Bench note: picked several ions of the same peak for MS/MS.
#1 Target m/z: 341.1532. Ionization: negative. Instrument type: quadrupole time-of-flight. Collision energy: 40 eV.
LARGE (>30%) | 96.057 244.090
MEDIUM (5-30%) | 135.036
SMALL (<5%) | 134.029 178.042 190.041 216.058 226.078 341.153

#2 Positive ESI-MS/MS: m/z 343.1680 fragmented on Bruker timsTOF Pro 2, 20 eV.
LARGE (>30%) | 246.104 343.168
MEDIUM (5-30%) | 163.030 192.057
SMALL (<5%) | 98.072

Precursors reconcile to 342.1605 from 341.1532 as [M-H]-; 342.1607 from 343.1680 as [M+H]+.
- Formula: C17H19FN6O
- What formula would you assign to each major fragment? from the [M-H]- precursor, 244.090 C13H11FN3O-; 178.042 C8H5FN3O-; 135.036 C7H4FN2-; 134.029 C7H3FN2-; 96.057 C4H6N3-
- Please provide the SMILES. Cc1nc(C)n(C2CCCN(C(=O)c3cc(F)cc4[nH]cnc34)C2)n1
